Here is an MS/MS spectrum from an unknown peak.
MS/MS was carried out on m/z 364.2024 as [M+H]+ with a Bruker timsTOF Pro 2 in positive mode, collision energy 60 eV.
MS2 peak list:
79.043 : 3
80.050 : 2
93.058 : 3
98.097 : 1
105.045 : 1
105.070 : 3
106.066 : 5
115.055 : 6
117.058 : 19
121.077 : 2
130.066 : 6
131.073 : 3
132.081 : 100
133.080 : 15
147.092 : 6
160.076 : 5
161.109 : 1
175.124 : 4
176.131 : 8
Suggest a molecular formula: C22H25N3O2. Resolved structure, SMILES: O=C1CCc2ccccc2N1CC(=O)N1CCCCCC1c1ccncc1. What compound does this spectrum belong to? 1-{2-oxo-2-[2-(pyridin-4-yl)azepan-1-yl]ethyl}-1,2,3,4-tetrahydroquinolin-2-one.
